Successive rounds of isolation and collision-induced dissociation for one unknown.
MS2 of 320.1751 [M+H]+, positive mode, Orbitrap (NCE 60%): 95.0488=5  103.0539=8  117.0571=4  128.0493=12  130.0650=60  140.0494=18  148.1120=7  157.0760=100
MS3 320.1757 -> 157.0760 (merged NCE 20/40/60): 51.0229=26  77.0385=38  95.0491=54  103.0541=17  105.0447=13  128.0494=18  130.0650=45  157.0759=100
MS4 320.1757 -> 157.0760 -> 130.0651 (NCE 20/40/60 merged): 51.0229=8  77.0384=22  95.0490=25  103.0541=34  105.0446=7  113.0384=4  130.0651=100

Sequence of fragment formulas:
C20H22N3O+ -(C10H13NO)-> C10H9N2+ -(CHN)-> C9H8N+
What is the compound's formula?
C20H21N3O
Give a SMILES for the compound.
Cc1cc(C)c(NC(=O)Cn2ccc(-c3ccccc3)n2)c(C)c1
Library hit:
N-mesityl-2-(3-phenyl-1H-pyrazol-1-yl)acetamide
